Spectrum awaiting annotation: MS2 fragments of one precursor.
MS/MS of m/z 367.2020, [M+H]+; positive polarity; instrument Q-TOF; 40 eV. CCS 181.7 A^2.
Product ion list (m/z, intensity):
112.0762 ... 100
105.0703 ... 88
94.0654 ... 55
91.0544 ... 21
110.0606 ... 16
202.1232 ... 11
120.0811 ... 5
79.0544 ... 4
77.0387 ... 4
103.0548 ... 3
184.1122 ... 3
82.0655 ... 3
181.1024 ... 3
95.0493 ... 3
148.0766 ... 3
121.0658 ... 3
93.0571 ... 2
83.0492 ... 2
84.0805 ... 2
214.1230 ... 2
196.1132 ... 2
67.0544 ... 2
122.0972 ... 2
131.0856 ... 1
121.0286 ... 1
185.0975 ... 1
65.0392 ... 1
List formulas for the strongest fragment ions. 112.0762 C6H10NO+; 110.0606 C6H8NO+; 105.0703 C8H9+; 94.0654 C6H8N+; 91.0544 C7H7+. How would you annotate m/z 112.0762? C6H10NO+. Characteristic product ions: 91.0544 = benzyl/tropylium; 77.0387 = phenyl. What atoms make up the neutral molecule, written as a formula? C22H26N2O3. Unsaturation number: 11. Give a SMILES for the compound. O=C(NCc1cccc(COCc2ccccc2)c1)C1CC2OCCC2N1.
